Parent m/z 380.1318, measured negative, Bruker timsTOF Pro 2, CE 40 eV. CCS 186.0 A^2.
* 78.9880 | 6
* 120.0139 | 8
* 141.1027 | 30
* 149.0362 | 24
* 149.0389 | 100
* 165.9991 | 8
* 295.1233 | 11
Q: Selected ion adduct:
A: [M+HCOO]-
Q: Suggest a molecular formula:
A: C13H25N3O3S2
Q: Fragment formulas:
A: 165.9991 C4H8NO2S2-; 149.0389 C4H9N2O2S-; 141.1027 C7H13N2O-; 120.0139 C3H6NO2S-
Q: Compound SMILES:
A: O=C(NCCS(=O)(=O)N1CCSCC1)NC1CCCCC1
